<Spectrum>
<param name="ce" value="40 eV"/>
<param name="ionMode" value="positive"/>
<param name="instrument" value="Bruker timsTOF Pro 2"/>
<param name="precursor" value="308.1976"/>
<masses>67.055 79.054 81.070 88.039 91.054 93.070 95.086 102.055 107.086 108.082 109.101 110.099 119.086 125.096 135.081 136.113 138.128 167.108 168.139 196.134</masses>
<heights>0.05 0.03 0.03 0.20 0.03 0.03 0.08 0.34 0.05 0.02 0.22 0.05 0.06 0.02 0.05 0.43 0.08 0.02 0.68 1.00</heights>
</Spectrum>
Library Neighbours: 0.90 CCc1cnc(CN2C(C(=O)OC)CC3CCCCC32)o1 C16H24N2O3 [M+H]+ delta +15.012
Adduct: [M+H]+
Formula: C16H25N3O3
Fragments: 196.134 C11H18NO2+, 168.139 C10H18NO+, 136.113 C9H14N+
Groups: ester, methoxy, tertiary amine, pyrrolidine
Smiles: CCCc1noc(CN2C(C(=O)OC)CC3CCCCC32)n1
Name: methyl 1-[(3-propyl-1,2,4-oxadiazol-5-yl)methyl]-octahydro-1H-indole-2-carboxylate
